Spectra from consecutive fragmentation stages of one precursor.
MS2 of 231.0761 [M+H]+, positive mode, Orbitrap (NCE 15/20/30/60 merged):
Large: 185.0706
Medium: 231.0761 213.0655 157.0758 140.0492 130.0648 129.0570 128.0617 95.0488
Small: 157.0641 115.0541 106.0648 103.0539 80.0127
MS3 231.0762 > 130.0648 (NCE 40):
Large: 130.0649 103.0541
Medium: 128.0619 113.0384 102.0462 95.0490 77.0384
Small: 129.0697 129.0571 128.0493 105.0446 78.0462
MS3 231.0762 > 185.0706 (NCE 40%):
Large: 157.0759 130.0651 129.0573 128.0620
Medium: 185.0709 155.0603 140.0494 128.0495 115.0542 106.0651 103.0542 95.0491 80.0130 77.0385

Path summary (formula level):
C12H11N2O3+ -(CH2O2)-> C11H9N2O+
Q: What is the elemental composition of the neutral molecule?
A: C12H10N2O3
Q: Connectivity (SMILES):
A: C(=O)(O)Cn1nc(-c2ccccc2)ccc1=O
